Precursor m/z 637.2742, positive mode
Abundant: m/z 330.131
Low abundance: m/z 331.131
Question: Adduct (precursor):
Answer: [2M+Na]+
Question: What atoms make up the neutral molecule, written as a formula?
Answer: C16H21NO5
Question: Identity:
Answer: 3-methoxy-4-{2-[(2-methyloxolan-2-yl)formamido]ethyl}benzoic acid
Question: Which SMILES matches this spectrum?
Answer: C1CCOC1(C)C(=O)NCCc1ccc(C(=O)O)cc1OC
Question: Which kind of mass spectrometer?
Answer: Bruker timsTOF Pro 2
Question: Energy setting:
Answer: stepped 20/40/60 eV
Question: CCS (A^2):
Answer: 237.1
